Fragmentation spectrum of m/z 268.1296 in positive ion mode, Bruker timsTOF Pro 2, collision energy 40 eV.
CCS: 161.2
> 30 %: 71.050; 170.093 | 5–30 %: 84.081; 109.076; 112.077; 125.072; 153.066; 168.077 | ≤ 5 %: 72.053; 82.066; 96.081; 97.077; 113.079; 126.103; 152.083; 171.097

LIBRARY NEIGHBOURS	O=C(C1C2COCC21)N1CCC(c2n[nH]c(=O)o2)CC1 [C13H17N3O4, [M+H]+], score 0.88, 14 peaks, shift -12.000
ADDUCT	[M+H]+
NEUTRAL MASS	267.1219
FORMULA	C12H17N3O4
NAME	5-[1-(oxolane-2-carbonyl)piperidin-4-yl]-2,3-dihydro-1,3,4-oxadiazol-2-one
SMILES	O=C(C1CCCO1)N1CCC(c2n[nH]c(=O)o2)CC1
